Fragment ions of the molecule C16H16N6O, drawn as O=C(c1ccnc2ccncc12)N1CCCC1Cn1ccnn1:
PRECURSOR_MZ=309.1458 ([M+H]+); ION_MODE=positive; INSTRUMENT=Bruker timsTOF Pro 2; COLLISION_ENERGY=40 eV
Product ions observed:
"peak_mz","height %"
"75.0240","2"
"102.0347","9"
"129.0456","100"
"157.0404","85"
"170.0722","7"
"240.1141","50"
